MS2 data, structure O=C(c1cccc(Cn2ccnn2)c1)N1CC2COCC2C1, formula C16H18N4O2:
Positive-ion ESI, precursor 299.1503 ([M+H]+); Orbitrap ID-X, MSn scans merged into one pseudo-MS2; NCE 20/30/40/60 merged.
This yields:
- +++ (>30%): 65.0385, 91.0541, 119.0489
- ++ (5-30%): 89.0385, 158.0712, 186.0661, 230.1176, 299.1505
